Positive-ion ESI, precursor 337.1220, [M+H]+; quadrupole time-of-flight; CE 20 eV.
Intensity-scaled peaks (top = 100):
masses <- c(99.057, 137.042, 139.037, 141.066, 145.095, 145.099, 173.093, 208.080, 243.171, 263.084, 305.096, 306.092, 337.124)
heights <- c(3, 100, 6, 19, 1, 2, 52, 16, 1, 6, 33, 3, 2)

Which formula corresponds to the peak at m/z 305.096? C15H17N2O3S+
Provide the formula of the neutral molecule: C16H20N2O4S
Compound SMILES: O=C(C1CCCc2sccc21)N1CCNC(=O)C1CC(=O)OC
What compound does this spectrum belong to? methyl 2-[3-oxo-1-(4,5,6,7-tetrahydro-1-benzothiophene-4-carbonyl)piperazin-2-yl]acetate
